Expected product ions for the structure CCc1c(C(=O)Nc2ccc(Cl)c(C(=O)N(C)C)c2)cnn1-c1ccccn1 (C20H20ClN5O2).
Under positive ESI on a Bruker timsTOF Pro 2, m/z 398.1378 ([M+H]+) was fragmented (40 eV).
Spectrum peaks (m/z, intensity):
High (over 30%): 200.0828, 353.0809 [C18H14ClN4O2+]. Mid (5 to 30%): 179.9854 [C8H3ClNO2+]. Low (up to 5%): 145.0767 [C9H9N2+], 154.0062 [C7H5ClNO+], 154.9904, 172.0876 [C10H10N3+], 198.0673, 295.0385 [C15H8ClN4O+], 325.0854 [C17H14ClN4O+].
Ion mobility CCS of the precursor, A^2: 187.9
